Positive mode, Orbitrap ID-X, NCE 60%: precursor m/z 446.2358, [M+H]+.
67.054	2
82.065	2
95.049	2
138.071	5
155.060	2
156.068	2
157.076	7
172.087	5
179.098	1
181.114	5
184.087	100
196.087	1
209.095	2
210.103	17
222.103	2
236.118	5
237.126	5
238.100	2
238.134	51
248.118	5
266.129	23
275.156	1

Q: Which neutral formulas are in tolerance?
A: C25H35NO4S (-0.4 ppm), C26H28FN5O (+1.7 ppm), C20H30F3N5O3 (-3.5 ppm); 52 CHNOPSFCl formulas within 5 ppm
Q: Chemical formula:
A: C26H28FN5O
Q: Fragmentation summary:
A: 266.129 C16H16N3O+, 248.118 C16H14N3+, 238.134 C15H16N3+, 210.103 C13H12N3+, 184.087 C11H10N3+, 181.114 C10H14FN2+, 157.076 C10H9N2+, 138.071 C8H9FN+
Q: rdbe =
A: 15
Q: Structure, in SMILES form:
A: O=C(C1CCN(c2ccc(-c3ccccc3)nn2)CC1)N1CCN(c2ccccc2F)CC1
